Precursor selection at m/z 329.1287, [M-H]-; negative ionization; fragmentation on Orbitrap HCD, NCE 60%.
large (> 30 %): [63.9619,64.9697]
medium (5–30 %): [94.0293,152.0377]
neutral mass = 330.1362
formula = C13H22N4O4S
fragments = 64.9697 HO2S-, 63.9619 O2S-
rdbe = 5
smiles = C(C(=O)NC)N(C)c1cccc(S(=O)(=O)NCCOCC)n1
